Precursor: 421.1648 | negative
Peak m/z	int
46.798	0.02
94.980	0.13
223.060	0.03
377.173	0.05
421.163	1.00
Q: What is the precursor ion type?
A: [M-H]-
Q: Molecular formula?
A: C25H26O6
Q: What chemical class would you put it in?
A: Organoheterocyclic compounds > Benzopyrans > 1-benzopyrans
Q: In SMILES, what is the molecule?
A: CC1Oc2c(c(O)c3c(c2C(CC(=O)O)c2ccccc2)OC(C)(C)C=C3)C(=O)C1C
Q: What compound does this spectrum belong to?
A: 3-[(7S,8S)-5-hydroxy-2,2,7,8-tetramethyl-6-oxo-7,8-dihydropyrano[3,2-g]chromen-10-yl]-3-phenylpropanoic acid
Q: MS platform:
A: Orbitrap ID-X
Q: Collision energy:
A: NCE 20
